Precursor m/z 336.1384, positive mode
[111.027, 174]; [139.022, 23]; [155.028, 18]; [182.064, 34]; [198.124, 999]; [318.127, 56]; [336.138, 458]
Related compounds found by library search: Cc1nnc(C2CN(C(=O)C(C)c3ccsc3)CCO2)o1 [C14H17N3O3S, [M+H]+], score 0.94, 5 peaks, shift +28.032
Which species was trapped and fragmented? [M+H]+
Give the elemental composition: C16H21N3O3S
What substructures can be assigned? amide, morpholine, thiophene
SMILES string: CC(C)c1nnc(C2CN(C(=O)C(C)c3ccsc3)CCO2)o1
Identify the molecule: 1-{2-[5-(propan-2-yl)-1,3,4-oxadiazol-2-yl]morpholin-4-yl}-2-(thiophen-3-yl)propan-1-one
Which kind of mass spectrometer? Bruker timsTOF Pro 2
CE: 20 eV
CCS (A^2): 171.6
